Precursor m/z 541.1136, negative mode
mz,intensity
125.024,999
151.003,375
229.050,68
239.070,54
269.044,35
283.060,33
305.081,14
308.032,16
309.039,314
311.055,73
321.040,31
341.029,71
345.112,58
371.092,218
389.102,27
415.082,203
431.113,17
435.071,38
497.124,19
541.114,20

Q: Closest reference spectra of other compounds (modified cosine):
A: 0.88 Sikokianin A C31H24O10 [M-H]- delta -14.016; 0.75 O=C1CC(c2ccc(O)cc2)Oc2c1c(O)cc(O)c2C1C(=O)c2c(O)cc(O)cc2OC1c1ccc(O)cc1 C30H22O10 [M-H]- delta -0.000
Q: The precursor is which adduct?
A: [M-H]-
Q: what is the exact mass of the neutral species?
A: 542.1213
Q: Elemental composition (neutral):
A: C30H22O10
Q: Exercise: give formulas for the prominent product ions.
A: 309.039 C17H9O6-; 151.003 C7H3O4-; 125.024 C6H5O3-
Q: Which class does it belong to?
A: Flavonoids / Biflavonoids and polyflavonoids
Q: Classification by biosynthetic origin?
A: Shikimates and Phenylpropanoids > Flavonoids
Q: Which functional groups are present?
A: ketone, phenol, benzene ring
Q: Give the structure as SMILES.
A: C1(c2ccc(O)cc2)Oc2cc(O)cc(O)c2C(=O)C1C1C(=O)c2c(O)cc(O)cc2OC1c1ccc(O)cc1
Q: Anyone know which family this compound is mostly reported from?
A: Thymelaeaceae
Q: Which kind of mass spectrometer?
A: Orbitrap ID-X
Q: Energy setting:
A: NCE 30
